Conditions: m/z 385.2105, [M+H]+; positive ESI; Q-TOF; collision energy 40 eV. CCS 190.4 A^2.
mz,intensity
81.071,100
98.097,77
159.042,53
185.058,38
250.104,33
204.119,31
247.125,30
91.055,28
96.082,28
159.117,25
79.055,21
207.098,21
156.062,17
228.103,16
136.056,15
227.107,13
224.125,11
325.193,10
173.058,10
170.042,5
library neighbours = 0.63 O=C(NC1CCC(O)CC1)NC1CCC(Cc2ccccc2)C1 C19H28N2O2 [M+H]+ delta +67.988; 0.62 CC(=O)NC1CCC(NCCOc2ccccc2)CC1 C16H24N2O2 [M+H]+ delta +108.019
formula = C20H27F3N2O2
rdbe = 7
groups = alcohol; urea; benzene ring; trifluoromethyl
smiles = O=C(NCC1(c2cccc(C(F)(F)F)c2)CCCC1)NC1CCC(O)CC1
